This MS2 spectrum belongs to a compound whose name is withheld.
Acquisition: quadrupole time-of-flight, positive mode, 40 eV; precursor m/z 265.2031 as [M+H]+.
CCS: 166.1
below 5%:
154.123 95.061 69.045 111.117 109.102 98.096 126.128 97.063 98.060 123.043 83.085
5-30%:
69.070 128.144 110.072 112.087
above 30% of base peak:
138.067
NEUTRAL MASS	264.1950
PRECURSOR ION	C14H25N4O+
FORMULA	C14H24N4O
RDBE	5
SMILES	Cc1cc(NC(=O)N2CCCCC2C(C)C)nn1C
NAME	N-(1,5-dimethyl-1H-pyrazol-3-yl)-2-(propan-2-yl)piperidine-1-carboxamide
